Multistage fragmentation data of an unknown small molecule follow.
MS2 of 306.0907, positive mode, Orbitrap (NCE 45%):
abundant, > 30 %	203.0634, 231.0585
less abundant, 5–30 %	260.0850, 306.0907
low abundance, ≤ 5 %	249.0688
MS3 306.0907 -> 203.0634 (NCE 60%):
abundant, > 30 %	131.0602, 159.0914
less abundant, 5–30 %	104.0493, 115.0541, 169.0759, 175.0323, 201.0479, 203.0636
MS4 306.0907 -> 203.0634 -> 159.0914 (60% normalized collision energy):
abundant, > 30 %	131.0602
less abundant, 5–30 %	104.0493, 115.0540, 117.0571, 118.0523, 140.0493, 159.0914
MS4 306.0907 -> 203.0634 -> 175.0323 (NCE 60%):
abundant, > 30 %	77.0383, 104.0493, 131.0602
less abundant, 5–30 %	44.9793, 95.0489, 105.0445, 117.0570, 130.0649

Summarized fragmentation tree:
C14H16N3O3S+ -(C3H5NO3)-> C11H11N2S+ -(CS)-> C10H11N2+
C14H16N3O3S+ -(C3H5NO3)-> C11H11N2S+ -(C2H4)-> C9H7N2S+
Which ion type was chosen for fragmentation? [M+H]+
What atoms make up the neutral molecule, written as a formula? C14H15N3O3S
Annotated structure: Nc1c(C(=O)NCC(=O)O)sc2nc3c(cc12)CCCC3
